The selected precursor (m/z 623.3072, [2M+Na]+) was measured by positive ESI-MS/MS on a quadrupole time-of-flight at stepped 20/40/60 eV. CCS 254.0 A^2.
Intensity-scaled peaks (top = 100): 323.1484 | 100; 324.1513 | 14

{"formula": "C16H20N4O2", "precursor_ion": "C32H40N8NaO4+"}
